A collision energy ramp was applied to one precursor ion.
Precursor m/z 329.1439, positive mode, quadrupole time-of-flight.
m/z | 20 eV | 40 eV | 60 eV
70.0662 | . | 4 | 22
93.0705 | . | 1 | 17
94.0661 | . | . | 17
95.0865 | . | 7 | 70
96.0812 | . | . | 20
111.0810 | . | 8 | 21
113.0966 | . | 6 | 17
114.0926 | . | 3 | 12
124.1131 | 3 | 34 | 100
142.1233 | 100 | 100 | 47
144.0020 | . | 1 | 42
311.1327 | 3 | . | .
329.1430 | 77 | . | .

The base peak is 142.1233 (C8H16NO+) when the collision energy is low and 124.1131 (C8H14N+) when it is high.
1. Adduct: [M+H]+
2. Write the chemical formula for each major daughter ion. 144.0020 C6H4ClFN+; 142.1233 C8H16NO+; 124.1131 C8H14N+; 114.0926 C6H12NO+; 113.0966 C7H13O+; 111.0810 C7H11O+; 96.0812 C6H10N+; 95.0865 C7H11+
3. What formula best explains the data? C16H22ClFN2O2
4. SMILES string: C(O)C1(CC)CCCN1CCC(=O)Nc1ccc(Cl)cc1F
